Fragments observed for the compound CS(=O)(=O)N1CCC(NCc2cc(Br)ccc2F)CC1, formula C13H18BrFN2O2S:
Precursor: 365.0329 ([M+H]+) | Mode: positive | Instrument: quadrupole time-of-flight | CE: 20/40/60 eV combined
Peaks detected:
82.0650 (3), 83.0731 (2), 84.0811 (30), 107.0299 (3), 108.0119 (5), 108.0371 (5), 162.0591 (39), 186.9561 (60), 203.9828 (2), 365.0337 (100)
